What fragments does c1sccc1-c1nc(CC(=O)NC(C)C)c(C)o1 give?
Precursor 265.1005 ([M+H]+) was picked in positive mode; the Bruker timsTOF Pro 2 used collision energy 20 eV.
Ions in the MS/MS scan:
110.9907:5 156.1027:2 178.0329:48[C9H8NOS+] 180.0493:10[C9H10NOS+] 205.0439:83[C10H9N2OS+] 206.0310:43 223.0544:10[C10H11N2O2S+] 247.0909:2[C13H15N2OS+] 265.1014:100[C13H17N2O2S+]
